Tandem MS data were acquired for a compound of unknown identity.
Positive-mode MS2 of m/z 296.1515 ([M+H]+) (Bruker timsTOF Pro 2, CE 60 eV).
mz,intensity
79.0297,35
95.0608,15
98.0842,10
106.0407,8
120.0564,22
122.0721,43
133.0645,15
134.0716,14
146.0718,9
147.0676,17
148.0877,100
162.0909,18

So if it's [M+H]+, the molecule itself is 296.1515 - 1.0073 = 295.1442 Da.
Neutral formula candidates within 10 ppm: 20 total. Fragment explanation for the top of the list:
C13H18FN5O2 -0.8 ppm, 100%
C14H22N3O2P -2.5 ppm, 100%
C16H17N5O +3.1 ppm, 100%
C15H22ClN3O -3.1 ppm, 100%
Tied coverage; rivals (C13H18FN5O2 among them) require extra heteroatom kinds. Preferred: C16H17N5O, +3.1 ppm, RDBE 11.
Major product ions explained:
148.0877 C8H10N3+, loss of C8H8N2O
147.0676 C7H7N4+, loss of C9H11NO
134.0716 C7H8N3+, loss of C9H10N2O
122.0721 C6H8N3+, loss of C10H10N2O
120.0564 C6H6N3+, loss of C10H12N2O
95.0608 C5H7N2+, loss of C11H11N3O
79.0297 C4H3N2+, loss of C12H15N3O
Parts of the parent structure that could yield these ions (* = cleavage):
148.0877 *CCN(CC*)c1cnccn1
95.0608 *CN1CCN(*)CC1
79.0297 *c1cnccn1
Everything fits c1ccc2oc(CN3CCN(c4cnccn4)CC3)nc2c1, a C16H17N5O molecule.
